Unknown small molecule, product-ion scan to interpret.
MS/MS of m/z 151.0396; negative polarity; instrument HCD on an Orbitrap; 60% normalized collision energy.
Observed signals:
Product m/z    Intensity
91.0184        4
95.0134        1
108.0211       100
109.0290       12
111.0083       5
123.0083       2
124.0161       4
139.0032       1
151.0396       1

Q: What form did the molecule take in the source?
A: [M-H]-
Q: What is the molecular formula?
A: C8H8O3
Q: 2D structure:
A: CC(=O)c1ccc(O)c(O)c1
Q: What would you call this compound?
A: 3',4'-Dihydroxyacetophenone
